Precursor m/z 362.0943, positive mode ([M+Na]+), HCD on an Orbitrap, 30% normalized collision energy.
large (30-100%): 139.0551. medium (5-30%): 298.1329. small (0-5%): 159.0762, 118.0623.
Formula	C15H18FN3O3S
Smiles	COc1ccc(CS(=O)(=O)c2nnc3n2CCCCC3)cc1F
